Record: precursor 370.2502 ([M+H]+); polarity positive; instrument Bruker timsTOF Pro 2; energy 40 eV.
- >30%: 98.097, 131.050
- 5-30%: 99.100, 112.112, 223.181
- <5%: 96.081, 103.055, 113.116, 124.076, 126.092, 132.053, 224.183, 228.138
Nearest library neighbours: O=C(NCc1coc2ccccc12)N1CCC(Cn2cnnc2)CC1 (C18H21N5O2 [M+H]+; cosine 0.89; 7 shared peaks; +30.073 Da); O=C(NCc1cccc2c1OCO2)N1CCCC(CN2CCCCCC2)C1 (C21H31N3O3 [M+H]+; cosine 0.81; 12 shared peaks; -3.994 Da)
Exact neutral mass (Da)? 369.2416
Possible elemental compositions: C16H37Cl2N5 (+0.9 ppm), C22H31N3O2 (+3.5 ppm), C14H35N5O4S (+5.3 ppm); 31 CHNOPSFCl formulas within 10 ppm
What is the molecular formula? C22H31N3O2
Candidate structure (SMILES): O=C(NCc1coc2ccccc12)N1CCC(CN2CCCCCC2)CC1
